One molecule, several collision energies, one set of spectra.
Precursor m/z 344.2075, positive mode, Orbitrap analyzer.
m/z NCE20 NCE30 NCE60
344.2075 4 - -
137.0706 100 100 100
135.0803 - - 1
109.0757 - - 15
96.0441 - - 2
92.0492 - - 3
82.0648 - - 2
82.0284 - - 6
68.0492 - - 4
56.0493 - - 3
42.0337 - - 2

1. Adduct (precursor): [M+H]+
2. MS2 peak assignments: 137.0706 C7H9N2O+, 109.0757 C6H9N2+
3. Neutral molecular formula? C18H25N5O2
4. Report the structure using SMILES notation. CCc1nn(C)cc1C(=O)N1CCC2CCC21c1nnc(C(C)C)o1
